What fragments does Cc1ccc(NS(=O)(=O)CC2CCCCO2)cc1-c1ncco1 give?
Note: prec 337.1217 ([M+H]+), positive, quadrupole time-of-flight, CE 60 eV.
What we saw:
Intense (over 30%): [145.0765; 146.0606; 173.0715]
Moderate (5 to 30%): [91.0547; 106.0655; 117.0576; 118.0655; 119.0729; 128.0499]
Faint (up to 5%): [79.0550; 81.0708; 104.0502; 105.0576; 130.0657; 131.0611; 144.0686; 157.0766; 158.0605; 159.0557]
CCS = 181.5
